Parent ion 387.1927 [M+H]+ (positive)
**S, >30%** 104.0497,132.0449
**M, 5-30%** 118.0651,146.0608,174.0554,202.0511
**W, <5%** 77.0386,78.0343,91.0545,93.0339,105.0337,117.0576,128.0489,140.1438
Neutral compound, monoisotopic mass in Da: 386.1842
Formula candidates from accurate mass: C15H32Cl2N4O3 (+0.7 ppm), C14H32ClN4O4P (+1.2 ppm), C21H26N2O5 (+3.2 ppm), C14H31N2O8P (+9.4 ppm), C25H26N2S (+9.7 ppm); 83 CHNOPSFCl formulas within 10 ppm
Elemental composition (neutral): C21H26N2O5
Label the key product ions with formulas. 202.0511 C11H8NO3+, 174.0554 C10H8NO2+, 146.0608 C9H8NO+, 132.0449 C8H6NO+, 104.0497 C7H6N+
Calculate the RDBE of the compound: 10
Functional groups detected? ester; amide; imide; benzene ring
What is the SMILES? CC(OC(=O)c1cccc(N2C(=O)CCC2=O)c1)C(=O)NCC1CCCCC1
Instrument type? Bruker timsTOF Pro 2
Energy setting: 60 eV
Collision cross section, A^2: 204.4
